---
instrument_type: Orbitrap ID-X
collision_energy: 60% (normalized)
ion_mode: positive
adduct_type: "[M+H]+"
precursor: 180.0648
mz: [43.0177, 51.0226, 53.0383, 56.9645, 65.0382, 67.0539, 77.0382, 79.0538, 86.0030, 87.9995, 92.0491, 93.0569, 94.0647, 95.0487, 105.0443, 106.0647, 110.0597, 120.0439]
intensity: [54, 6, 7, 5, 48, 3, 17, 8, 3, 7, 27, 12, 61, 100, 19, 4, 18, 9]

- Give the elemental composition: C9H9NO3
- SMILES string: CC(=O)Nc1cccc(C(=O)O)c1
- Which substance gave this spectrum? 3-Acetamidobenzoic acid
